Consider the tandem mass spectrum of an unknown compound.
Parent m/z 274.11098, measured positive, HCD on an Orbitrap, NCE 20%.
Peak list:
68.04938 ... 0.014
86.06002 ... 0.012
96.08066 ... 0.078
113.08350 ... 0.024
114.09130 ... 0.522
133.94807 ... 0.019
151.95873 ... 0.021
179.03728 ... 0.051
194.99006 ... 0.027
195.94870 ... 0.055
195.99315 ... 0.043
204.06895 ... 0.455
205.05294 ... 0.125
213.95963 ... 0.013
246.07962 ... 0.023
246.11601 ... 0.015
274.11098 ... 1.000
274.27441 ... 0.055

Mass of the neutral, [M+H]+ basis: 274.11098 - 1.0073 = 273.1037 Da
Formula: C12H19NO4S, +0.8 ppm, RDBE 4 (one of 12 candidates at 5 ppm).
Sub-formulas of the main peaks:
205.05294 C8H13O4S+, loss of C4H7N
204.06895 C8H14NO3S+, loss of C4H6O
114.09130 C6H12NO+, loss of C6H8O3S
96.08066 C6H10N+, loss of C6H10O4S
Which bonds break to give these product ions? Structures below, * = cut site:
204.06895 *CCN(*)C(=O)C1CCCCS1(=O)=O
114.09130 *N1CCOCC12CC2
Best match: O=C(C1CCCCS1(=O)=O)N1CCOCC12CC2 [C12H19NO4S]
